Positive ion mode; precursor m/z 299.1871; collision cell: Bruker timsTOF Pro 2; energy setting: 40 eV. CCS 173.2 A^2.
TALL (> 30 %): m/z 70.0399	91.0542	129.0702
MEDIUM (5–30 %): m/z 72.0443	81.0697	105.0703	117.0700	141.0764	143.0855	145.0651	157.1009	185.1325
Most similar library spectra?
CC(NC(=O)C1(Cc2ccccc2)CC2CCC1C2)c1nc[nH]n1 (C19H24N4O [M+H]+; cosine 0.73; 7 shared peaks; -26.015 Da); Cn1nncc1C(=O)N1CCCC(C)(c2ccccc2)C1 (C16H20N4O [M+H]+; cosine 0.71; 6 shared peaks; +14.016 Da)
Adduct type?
[M+H]+
Neutral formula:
C17H22N4O
Which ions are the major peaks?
129.0702 C10H9+; 117.0700 C9H9+; 105.0703 C8H9+; 91.0542 C7H7+; 70.0399 C2H4N3+
Give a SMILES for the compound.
CC(C(=O)NC1(Cc2ccccc2)CCCC1)n1cncn1
